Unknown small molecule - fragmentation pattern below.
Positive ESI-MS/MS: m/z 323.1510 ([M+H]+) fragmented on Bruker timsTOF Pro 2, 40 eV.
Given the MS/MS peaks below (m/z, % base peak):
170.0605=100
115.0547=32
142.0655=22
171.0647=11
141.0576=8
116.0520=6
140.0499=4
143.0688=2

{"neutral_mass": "322.1430", "formula": "C18H18N4O2", "groups": "amide; alcohol; nitrile; benzene ring; pyrazole", "smiles": "N#CC1(c2ccc(C(=O)NC3CC(O)C3n3cccn3)cc2)CC1"}
